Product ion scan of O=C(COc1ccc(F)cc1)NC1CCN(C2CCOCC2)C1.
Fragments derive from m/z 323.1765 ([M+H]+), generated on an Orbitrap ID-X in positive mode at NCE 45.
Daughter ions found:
high [over 30%]: 70.0650 [C4H8N+], 82.0650 [C5H8N+], 153.1147 [C9H15NO+], 239.1192 [C12H16FN2O2+], 323.1766 [C17H24FN2O3+]
mid [5 to 30%]: 43.0178 [C2H3O+], 55.0541 [C4H7+], 57.0698 [C4H9+], 67.0541 [C5H7+], 69.0572 [C4H7N+], 128.0943 [C6H12N2O+], 251.1192 [C13H16FN2O2+]
